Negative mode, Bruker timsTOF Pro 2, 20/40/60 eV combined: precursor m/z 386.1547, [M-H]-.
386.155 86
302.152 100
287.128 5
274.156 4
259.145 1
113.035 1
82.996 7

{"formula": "C20H25N3O3S", "precursor_ion": "C20H24N3O3S-", "fragments": "302.152 C16H20N3O3-, 287.128 C15H17N3O3-, 82.996 C4H3S-", "smiles": "COc1ccccc1N1CCC(NC(=O)C(C)NC(=O)c2cccs2)CC1"}
